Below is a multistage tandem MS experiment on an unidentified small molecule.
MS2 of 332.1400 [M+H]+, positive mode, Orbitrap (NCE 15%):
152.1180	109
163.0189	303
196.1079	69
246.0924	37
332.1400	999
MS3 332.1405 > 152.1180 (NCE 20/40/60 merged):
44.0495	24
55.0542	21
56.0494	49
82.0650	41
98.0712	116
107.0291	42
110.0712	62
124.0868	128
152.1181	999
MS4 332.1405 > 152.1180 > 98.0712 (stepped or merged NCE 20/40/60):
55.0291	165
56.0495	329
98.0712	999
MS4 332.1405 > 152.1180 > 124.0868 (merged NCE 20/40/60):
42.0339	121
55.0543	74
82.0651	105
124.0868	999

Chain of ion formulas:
C17H19FN3O3+ -(C9H5FO3)-> C8H14N3+ -(C4H6)-> C4H8N3+
C17H19FN3O3+ -(C9H5FO3)-> C8H14N3+ -(C2H4)-> C6H10N3+
Question: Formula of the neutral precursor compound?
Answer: C17H18FN3O3
Question: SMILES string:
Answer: O=C(c1ccc(F)c2occc12)N1CCCC(N2CCNC2=O)C1
Question: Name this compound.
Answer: 1-[1-(7-fluoro-1-benzofuran-4-carbonyl)piperidin-3-yl]imidazolidin-2-one
